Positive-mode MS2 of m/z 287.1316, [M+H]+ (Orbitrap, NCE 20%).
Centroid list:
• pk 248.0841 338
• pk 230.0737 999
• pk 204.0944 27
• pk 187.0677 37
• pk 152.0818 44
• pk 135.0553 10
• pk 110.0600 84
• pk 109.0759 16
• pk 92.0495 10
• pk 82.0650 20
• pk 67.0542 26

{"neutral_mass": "286.1241", "precursor_ion": "C12H17F2N4O2+", "formula": "C12H16F2N4O2", "rdbe": "6", "groups": "urea, piperidine", "name": "N-cyclopropyl-4-[5-(difluoromethyl)-1,2,4-oxadiazol-3-yl]piperidine-1-carboxamide", "smiles": "O=C(NC1CC1)N1CCC(c2noc(C(F)F)n2)CC1"}
